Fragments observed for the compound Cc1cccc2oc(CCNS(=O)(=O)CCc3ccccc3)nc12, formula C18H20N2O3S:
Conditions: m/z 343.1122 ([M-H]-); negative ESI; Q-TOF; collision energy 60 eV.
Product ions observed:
s, over 30%: m/z 146.061 [C9H8NO-]
m, 5 to 30%: m/z 131.037 [C8H5NO-]; 144.045 [C9H6NO-]; 145.053 [C9H7NO-]
w, up to 5%: m/z 106.043; 116.049 [C8H6N-]; 119.049
